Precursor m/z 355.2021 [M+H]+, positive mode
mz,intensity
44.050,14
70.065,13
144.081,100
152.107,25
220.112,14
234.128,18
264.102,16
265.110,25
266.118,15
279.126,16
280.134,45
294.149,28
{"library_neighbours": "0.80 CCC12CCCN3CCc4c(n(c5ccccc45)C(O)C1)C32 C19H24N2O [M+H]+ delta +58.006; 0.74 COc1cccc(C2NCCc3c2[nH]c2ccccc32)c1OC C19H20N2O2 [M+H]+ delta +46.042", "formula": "C21H26N2O3", "fragments": "294.149 C19H20NO2+, 280.134 C18H18NO2+, 279.126 C18H17NO2+, 266.118 C17H16NO2+, 265.110 C17H15NO2+, 264.102 C17H14NO2+, 234.128 C17H16N+, 144.081 C10H10N+", "class": "Eburnan-type alkaloids", "np_class": "Alkaloids; Tryptophan alkaloids; Aspidosperma-Iboga hybrid type (Vinca alkaloids)", "smiles": "CCC12CCCN3CCc4c(n(c5ccccc45)C(O)(C(=O)OC)C1)C32", "name": "vincamine", "main_family": "Apocynaceae", "instrument": "Orbitrap ID-X", "collision_energy": "NCE 60%"}
